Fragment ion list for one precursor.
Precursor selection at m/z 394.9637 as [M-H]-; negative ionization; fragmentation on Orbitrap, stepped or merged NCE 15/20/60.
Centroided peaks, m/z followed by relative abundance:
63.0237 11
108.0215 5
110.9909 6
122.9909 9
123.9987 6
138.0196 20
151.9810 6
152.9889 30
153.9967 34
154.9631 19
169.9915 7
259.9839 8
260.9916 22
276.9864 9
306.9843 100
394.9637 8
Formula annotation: C14H8N2O8S2. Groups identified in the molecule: carboxylic acid, nitro, benzene ring. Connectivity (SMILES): O=C(O)c1cc(SSc2ccc([N+](=O)[O-])c(C(=O)O)c2)ccc1[N+](=O)[O-].
